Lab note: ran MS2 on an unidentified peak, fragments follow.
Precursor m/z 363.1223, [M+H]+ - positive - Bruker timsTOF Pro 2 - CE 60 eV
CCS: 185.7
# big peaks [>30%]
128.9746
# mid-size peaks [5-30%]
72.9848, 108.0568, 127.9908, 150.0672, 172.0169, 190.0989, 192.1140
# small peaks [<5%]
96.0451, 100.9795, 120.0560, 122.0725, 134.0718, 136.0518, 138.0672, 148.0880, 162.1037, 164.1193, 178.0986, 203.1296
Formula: C17H19ClN4O3
Smiles: O=C(c1ccc(Cl)o1)N1CCOC(c2ccnc(N3CCCC3)n2)C1
